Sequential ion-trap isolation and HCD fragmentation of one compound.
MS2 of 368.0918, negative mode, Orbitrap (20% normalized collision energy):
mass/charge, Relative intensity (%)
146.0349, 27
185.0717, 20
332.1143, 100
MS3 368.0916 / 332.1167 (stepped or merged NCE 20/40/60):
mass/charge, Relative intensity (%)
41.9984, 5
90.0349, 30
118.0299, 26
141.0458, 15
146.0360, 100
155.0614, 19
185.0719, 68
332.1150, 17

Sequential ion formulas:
C18H15ClN5O2-, minus ClH gives C18H14N5O2-
Precursor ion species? [M+Cl]-. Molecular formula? C18H15N5O2. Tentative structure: O=C(NCCn1nnc2ccccc2c1=O)c1c[nH]c2ccccc12.
